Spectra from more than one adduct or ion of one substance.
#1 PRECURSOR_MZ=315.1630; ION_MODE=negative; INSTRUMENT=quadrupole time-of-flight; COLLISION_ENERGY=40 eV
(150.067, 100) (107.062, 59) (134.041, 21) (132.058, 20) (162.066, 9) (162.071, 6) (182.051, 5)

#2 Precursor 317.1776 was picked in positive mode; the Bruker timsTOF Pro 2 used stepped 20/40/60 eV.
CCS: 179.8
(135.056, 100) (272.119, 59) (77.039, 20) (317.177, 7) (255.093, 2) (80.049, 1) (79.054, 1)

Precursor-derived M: 316.1703 from 315.1630 as [M-H]-; 316.1703 from 317.1776 as [M+H]+.
Q: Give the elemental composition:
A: C17H21FN4O
Q: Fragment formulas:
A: from the [M+H]+ precursor, 272.119 C15H15FN3O+, 135.056 C7H7N2O+, 77.039 C6H5+
Q: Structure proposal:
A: CN(C)C(CNC(=O)c1cc(C2CC2)[nH]n1)c1cccc(F)c1
